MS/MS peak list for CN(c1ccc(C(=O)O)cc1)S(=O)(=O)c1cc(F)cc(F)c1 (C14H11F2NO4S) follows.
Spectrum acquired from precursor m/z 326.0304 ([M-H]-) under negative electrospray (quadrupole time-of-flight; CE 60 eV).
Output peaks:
**S [>30%]** 93.015 [C6H2F-]	113.021 [C6H3F2-]
**M [5-30%]** 73.009	129.016
**W [<5%]** 104.050 [C7H6N-]	105.059 [C7H7N-]
